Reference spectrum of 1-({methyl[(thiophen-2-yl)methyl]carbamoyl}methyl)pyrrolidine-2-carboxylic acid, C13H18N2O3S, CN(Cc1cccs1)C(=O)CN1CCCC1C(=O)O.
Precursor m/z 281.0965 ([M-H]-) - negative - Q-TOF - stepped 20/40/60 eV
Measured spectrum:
126.056 / 100 C6H8NO2-, 281.097 / 57 C13H17N2O3S-, 154.051 / 32 C7H8NO3-, 82.996 / 7 C4H3S-, 110.061 / 6 C6H8NO-
